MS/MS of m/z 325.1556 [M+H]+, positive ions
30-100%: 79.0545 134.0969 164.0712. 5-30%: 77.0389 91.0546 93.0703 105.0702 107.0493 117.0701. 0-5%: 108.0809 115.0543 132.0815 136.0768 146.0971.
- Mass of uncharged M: 324.1474
- Determine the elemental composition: C19H20N2O3
- Is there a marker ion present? 91.0546 = benzyl/tropylium; 77.0389 = phenyl
- Canonical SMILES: O=C(CN1C(=O)C2CC=CCC2C1=O)N1CCc2ccccc2C1
- Instrument: Bruker timsTOF Pro 2
- Which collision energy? 40 eV
- CCS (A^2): 175.1
